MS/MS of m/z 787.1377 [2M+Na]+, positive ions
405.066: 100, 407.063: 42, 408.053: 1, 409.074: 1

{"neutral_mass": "382.0754", "formula": "C17H19ClN2O4S", "instrument": "Bruker timsTOF Pro 2", "collision_energy": "40 eV", "ccs": "256.2"}
